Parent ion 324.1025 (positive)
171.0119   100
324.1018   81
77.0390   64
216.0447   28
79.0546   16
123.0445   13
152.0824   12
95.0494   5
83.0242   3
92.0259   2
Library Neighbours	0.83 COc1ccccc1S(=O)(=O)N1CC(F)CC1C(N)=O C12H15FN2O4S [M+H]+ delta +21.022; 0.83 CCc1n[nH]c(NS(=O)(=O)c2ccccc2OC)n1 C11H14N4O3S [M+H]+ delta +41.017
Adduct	[M+H]+
Candidate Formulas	C9H20F3N3O2S2 (+1.0 ppm), C14H17N3O4S (+3.9 ppm), C8H17ClF3N5O3 (-6.1 ppm); 65 CHNOPSFCl formulas within 10 ppm
Formula	C14H17N3O4S
Fragments	216.0447 C7H10N3O3S+, 171.0119 C7H7O3S+, 77.0390 C6H5+
Name	5-[1-(2-methoxybenzenesulfonyl)pyrrolidin-3-yl]-3-methyl-1,2,4-oxadiazole
Smiles	COc1ccccc1S(=O)(=O)N1CCC(c2nc(C)no2)C1
Instrument	Bruker timsTOF Pro 2
Collision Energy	stepped 20/40/60 eV
Ccs	167.6
